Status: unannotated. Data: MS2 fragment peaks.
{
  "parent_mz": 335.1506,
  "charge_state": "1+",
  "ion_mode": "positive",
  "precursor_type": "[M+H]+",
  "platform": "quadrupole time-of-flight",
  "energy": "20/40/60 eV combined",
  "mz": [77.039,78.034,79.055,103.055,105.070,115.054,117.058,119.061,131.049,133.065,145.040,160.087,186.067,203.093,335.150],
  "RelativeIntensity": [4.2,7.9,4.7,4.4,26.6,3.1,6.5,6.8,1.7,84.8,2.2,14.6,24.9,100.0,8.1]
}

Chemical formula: C19H18N4O2
2D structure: C1(NC(=O)c2cnn(-c3ccccn3)c2C)CCc2c(O)cccc21
